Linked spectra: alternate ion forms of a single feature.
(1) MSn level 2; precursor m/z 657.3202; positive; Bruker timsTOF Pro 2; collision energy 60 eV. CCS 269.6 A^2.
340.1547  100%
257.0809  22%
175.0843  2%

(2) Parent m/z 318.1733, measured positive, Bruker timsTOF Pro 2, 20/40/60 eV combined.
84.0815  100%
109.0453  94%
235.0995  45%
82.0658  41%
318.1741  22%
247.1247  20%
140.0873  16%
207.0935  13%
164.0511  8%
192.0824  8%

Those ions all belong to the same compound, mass 317.1655 from 657.3202 as [2M+Na]+; 317.1660 from 318.1733 as [M+H]+.
Question: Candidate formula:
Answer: C16H20FN5O
Question: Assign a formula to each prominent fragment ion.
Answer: from the [2M+Na]+ precursor, 340.1547 C16H20FN5NaO+; 257.0809 C11H11FN4NaO+
Question: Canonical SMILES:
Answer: n1(C2CCNCC2)cc(C(=O)N(C)Cc2ccccc2F)nn1
